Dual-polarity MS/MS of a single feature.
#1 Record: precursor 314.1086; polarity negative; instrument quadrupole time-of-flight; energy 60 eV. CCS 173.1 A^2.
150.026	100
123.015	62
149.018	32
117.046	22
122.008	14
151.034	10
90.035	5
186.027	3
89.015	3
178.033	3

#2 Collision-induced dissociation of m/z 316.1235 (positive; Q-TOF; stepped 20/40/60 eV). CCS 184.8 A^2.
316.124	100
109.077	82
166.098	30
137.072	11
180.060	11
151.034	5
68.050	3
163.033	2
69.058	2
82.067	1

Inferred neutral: 315.1159 from 314.1086 as [M-H]-; 315.1162 from 316.1235 as [M+H]+
formula: C15H17N5OS
fragments: from the [M+H]+ precursor, 180.060 C8H10N3S+; 166.098 C8H12N3O+; 151.034 C7H7N2S+; 137.072 C7H9N2O+; 109.077 C6H9N2+
smiles: Cc1n[nH]c(C)c1CC(=O)N1CCc2c(sc(N)c2C#N)C1
